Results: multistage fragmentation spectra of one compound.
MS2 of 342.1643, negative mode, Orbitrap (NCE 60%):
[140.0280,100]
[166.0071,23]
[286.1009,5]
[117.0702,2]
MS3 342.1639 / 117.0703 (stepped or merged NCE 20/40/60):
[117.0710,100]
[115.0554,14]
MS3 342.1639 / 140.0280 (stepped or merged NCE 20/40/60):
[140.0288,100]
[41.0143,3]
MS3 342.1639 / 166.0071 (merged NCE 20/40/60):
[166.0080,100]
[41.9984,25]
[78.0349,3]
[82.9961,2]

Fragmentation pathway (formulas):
C19H24N3OS-, minus C10H15N3OS gives C9H9-
C19H24N3OS-, minus C14H18O gives C5H6N3S-
C19H24N3OS-, minus C13H20 gives C6H4N3OS-
Which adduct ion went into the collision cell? [M-H]-. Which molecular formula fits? C19H25N3OS. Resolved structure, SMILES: N(C(=O)C(CC)c1ccccc1)c1c2c(nn1C(C)(C)C)CSC2.
